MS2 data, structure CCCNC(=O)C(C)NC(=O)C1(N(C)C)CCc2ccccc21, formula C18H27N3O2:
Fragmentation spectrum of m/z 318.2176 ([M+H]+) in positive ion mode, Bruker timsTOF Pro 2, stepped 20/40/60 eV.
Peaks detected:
30-100%: 115.0554, 143.0503, 214.0870
5-30%: 186.0926, 273.1605
0-5%: 318.2182
